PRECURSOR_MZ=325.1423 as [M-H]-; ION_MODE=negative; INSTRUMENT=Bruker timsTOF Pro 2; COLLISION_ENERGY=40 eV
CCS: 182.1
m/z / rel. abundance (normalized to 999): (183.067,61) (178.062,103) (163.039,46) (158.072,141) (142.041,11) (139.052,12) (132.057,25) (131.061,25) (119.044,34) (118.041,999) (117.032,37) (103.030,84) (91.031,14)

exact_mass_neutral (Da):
326.1491
Molecular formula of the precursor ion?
C16H17N6O2-
Formula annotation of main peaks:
178.062 C8H8N3O2-, 158.072 C9H8N3-, 118.041 C6H4N3-
Can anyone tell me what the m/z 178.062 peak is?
C8H8N3O2-
Going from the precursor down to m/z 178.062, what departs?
C8H9N3
Q: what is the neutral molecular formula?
C16H18N6O2
How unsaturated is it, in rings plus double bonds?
11
Can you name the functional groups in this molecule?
aniline nitrogen, nitrile, pyridine, pyrrolidine, pyrimidine
Please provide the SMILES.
Cn1c(N2CCC(Nc3ccnc(C#N)c3)C2)cc(=O)n(C)c1=O
